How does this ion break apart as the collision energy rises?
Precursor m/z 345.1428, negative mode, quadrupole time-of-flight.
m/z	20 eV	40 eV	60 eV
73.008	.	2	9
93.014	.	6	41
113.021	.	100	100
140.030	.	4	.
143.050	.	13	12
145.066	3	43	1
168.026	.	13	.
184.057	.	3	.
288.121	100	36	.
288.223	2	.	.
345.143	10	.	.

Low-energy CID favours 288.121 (C17H16F2NO-), whereas high-energy CID favours 113.021 (C6H3F2-).
1. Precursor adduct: [M-H]-
2. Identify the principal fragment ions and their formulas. 288.121 C17H16F2NO-; 168.026 C8H4F2NO-; 145.066 C10H9O-; 143.050 C10H7O-; 113.021 C6H3F2-; 93.014 C6H2F-
3. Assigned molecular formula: C19H20F2N2O2
4. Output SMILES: CNC(=O)C(NC(=O)CCc1ccccc1C)c1ccc(F)c(F)c1
